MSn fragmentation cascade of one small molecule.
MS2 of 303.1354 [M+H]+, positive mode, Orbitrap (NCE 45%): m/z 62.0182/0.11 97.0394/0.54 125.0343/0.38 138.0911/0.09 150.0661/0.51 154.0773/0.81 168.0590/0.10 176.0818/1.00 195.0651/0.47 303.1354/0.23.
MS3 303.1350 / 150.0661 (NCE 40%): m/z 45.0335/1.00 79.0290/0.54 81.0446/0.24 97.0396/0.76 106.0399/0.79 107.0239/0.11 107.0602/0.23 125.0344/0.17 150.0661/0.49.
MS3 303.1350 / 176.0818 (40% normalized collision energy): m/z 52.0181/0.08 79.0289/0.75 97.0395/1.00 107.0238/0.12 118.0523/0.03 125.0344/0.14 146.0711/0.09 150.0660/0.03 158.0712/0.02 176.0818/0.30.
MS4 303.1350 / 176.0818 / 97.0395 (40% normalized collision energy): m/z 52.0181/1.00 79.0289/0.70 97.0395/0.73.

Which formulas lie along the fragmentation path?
C14H16FN6O+, minus C7H8FN3 gives C7H8N3O+
C14H16FN6O+, minus C5H6FN3 gives C9H10N3O+
{"formula": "C14H15FN6O", "smiles": "Cc1ncnc(N2CCN(C(=O)c3cnccn3)CC2)c1F"}
